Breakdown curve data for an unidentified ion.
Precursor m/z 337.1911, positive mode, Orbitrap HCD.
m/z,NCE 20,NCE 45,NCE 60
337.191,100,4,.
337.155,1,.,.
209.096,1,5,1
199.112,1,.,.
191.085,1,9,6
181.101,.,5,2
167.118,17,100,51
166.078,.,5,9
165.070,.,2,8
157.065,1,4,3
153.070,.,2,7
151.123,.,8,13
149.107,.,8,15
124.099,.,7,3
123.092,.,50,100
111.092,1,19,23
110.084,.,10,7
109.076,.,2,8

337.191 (C21H25N2O2+) rules the low-energy spectrum, and 123.092 (C7H11N2+) rules the high-energy one.
Question: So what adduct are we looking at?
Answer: [M+H]+
Question: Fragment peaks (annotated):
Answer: 167.118 C9H15N2O+; 151.123 C9H15N2+; 149.107 C9H13N2+; 123.092 C7H11N2+; 111.092 C6H11N2+; 110.084 C6H10N2+
Question: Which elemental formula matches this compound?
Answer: C21H24N2O2
Question: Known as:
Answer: 3-(4-phenylphenoxy)-1-(3,4,5-trimethylpyrazolyl)propan-2-ol
Question: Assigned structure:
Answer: Cc1nn(CC(O)COc2ccc(-c3ccccc3)cc2)c(C)c1C
